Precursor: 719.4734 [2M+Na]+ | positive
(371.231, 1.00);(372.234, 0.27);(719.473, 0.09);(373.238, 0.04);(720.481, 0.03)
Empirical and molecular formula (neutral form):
C20H32N2O3
Which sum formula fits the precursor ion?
C40H64N4NaO6+
MS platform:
Bruker timsTOF Pro 2
Energy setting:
20 eV
CCS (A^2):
275.0
